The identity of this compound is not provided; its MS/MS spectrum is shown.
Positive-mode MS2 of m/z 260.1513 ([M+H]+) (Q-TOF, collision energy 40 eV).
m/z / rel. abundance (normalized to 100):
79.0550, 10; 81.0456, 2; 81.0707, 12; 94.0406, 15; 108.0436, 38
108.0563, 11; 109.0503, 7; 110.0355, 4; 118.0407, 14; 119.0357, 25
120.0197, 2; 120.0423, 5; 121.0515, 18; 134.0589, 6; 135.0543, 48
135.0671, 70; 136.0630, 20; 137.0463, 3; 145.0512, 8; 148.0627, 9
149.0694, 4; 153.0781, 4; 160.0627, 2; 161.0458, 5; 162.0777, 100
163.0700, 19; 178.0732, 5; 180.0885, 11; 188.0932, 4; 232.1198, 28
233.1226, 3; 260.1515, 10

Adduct [M+H]+ -> M = 260.1513 - 1.0073 = 259.1440 Da
Neutral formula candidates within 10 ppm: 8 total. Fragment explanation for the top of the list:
C10H18FN5O2 -1.7 ppm, 23%
C13H17N5O +2.8 ppm, 93%
C13H25NS2 +4.6 ppm, 15%
With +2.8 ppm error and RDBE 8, C13H17N5O fits the fragments better than the alternatives.
Explaining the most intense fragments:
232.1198 C11H14N5O+, loss of ethylene (C2H4)
162.0777 C7H8N5+, loss of C6H10O
136.0630 C5H6N5+, loss of C8H12O; protonated adenine
121.0515 C5H5N4+, loss of C8H13NO
119.0357 C5H3N4+, loss of C8H15NO
Possible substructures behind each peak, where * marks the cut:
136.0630 *N(*)c1ncnc2nc[nH]c12
121.0515 *c1ncnc2nc[nH]c12
119.0357 *c1ncnc2nc[nH]c12
Confirmed: c1nc(N2CCOCC3(CCC3)C2)c2[nH]cnc2n1 (C13H17N5O).
